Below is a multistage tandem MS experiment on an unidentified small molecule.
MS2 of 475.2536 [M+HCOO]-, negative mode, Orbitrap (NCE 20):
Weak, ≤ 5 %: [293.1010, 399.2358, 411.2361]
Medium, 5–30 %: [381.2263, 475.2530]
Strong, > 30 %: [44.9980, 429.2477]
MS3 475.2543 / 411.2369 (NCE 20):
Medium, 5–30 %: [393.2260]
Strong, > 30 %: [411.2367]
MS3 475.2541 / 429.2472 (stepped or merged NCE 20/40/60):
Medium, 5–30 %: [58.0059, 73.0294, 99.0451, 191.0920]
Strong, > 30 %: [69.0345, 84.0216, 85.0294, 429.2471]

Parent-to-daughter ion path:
C23H39O10-, minus CH4O3 gives C22H35O7-
C23H39O10-, minus CH2O2 gives C22H37O8-
FORMULA: C22H38O8
CLASS: Organic oxygen compounds > Organooxygen compounds > Carbohydrates and carbohydrate conjugates
SMILES: COC1OC(OC)C(O)(CCC2(C)C(C)CCC3(C)C2CC(O)C(O)C32CO2)C1O
